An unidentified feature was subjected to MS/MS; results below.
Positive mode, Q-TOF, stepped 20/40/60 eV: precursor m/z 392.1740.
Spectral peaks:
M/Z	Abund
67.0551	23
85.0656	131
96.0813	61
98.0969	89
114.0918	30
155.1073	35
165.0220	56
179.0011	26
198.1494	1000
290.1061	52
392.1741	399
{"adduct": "[M+H]+", "formula": "C20H26ClN3O3", "smiles": "Clc1ccc(-c2noc(CCN3CCC(OCC4CCCO4)CC3)n2)cc1"}
